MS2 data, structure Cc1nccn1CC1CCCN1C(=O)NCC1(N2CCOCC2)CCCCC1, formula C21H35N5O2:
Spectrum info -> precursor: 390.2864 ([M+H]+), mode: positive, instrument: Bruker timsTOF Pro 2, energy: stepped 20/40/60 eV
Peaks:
221.165 100
390.287 83
127.087 49
303.218 29
84.081 24
182.154 17
95.086 11
139.087 9
308.234 8
88.076 3
192.113 2
Ion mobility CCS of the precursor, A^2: 188.6
